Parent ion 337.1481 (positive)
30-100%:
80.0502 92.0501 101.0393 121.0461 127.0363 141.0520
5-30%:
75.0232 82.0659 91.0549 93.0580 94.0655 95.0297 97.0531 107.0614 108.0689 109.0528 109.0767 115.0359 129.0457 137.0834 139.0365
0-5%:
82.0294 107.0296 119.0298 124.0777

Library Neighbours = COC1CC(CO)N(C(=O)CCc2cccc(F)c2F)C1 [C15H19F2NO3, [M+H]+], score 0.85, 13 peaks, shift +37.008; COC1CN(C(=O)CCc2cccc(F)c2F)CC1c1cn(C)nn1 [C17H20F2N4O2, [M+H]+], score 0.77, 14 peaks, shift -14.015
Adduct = [M+H]+
Formula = C16H18F2N4O2
Fragments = 141.0520 C8H7F2+, 139.0365 C8H5F2+, 127.0363 C7H5F2+, 115.0359 C6H5F2+, 82.0659 C5H8N+
Smiles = COC1CN(C(=O)CCc2cccc(F)c2F)CC1c1c[nH]nn1
Name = 3-(2,3-difluorophenyl)-1-[(3S,4S)-3-methoxy-4-(1H-1,2,3-triazol-4-yl)pyrrolidin-1-yl]propan-1-one
Instrument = Bruker timsTOF Pro 2
Collision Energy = 60 eV
Ccs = 172.2
